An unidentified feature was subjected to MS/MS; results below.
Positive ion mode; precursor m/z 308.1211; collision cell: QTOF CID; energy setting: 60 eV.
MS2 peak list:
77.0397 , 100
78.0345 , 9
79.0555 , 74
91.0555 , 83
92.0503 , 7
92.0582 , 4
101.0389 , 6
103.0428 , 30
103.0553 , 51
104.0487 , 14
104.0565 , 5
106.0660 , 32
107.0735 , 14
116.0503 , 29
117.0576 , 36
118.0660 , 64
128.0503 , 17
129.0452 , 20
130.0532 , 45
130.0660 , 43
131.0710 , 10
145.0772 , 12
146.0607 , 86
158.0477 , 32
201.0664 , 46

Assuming [M+H]+, what neutral mass results? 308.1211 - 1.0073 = 307.1138 Da.
Mass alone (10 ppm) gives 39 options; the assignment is C15H15F2N3O2, error +1.9 ppm, RDBE 9.
Sub-formulas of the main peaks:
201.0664 C11H9N2O2+, loss of C4H7F2N
158.0477 C9H6N2O+, loss of C6H10F2NO
118.0660 C5H9FNO+, loss of C10H7FN2O
116.0503 C5H7FNO+, loss of C10H9FN2O
103.0428 C4H6FNO+, loss of C11H10FN2O
Substructure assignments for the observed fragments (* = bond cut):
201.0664 *C(=O)c1cc(=O)n(-c2ccc(C)cc2)[nH]1
158.0477 *c1ccc(-n2[nH]c(*)cc2=O)cc1
Best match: rac-N-[(1R,2S)-2-(difluoromethyl)cyclopropyl]-1-(4-methylphenyl)-5-oxo-2,5-dihydro-1H-pyrazole-3-carboxamide (C15H15F2N3O2), SMILES Cc1ccc(-n2[nH]c(C(=O)NC3CC3C(F)F)cc2=O)cc1
